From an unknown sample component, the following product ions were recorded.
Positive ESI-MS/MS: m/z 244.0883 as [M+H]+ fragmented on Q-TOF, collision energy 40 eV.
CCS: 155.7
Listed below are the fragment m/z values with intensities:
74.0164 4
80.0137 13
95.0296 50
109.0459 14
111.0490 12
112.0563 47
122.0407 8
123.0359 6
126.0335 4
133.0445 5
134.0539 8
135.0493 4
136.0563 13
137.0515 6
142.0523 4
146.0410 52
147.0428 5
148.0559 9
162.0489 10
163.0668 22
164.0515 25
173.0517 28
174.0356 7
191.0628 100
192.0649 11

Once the [M+H]+ adduct is accounted for, M = 244.0883 - 1.0073 = 243.0810 Da.
Considering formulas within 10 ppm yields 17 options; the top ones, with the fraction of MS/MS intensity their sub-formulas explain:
C13H10FN3O +1.0 ppm, 98%
C11H15FNO2P -5.8 ppm, 76%
C6H7F2N9 +7.3 ppm, 93%
C8H13N5O2S +8.3 ppm, 72%
Formula C13H10FN3O matches the most product ion signal (+1.0 ppm, 10 rings plus double bonds).
Product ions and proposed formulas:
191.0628 C10H8FN2O+, loss of C3H3N
173.0517 C10H6FN2+, loss of C3H5NO
163.0668 C9H8FN2+, loss of C4H3NO
109.0459 C7H6F+, loss of C6H5N3O; fluorobenzyl
95.0296 C6H4F+, loss of C7H7N3O
Conclusion: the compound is N#CCCn1nc(-c2ccc(F)cc2)ccc1=O, formula C13H10FN3O.
